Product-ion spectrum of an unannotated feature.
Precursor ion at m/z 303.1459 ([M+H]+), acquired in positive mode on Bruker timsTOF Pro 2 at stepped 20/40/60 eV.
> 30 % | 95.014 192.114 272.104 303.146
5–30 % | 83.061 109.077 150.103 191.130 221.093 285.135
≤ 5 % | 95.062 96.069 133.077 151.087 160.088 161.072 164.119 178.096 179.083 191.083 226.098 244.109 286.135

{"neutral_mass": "302.1379", "precursor_ion": "C15H19N4O3+", "fragments": "285.135 C15H17N4O2+, 272.104 C14H14N3O3+, 192.114 C10H14N3O+, 95.014 C5H3O2+, 83.061 C4H7N2+", "neutral_losses": "H2O (water) to 285.135, CH5N (methylamine) to 272.104", "formula": "C15H18N4O3", "rdbe": "9", "groups": "amide, lactam, furan, imidazole", "smiles": "CN1C(=O)CCC(NC(=O)c2ccoc2)C1c1nccn1C"}
